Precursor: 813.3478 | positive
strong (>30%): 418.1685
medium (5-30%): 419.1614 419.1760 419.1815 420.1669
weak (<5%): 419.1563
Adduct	[2M+Na]+
Formula	C21H25N5OS
Instrument	Bruker timsTOF Pro 2
Collision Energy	60 eV
Ccs	280.0
